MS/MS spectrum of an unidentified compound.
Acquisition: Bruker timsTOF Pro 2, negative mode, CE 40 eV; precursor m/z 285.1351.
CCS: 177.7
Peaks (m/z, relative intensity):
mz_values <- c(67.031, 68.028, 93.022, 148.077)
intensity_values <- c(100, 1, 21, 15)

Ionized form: [M-H]-
Which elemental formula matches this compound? C15H18N4O2
Structure, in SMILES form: O=C(NCCn1ccnc1)c1ccnc(OC2CCC2)c1
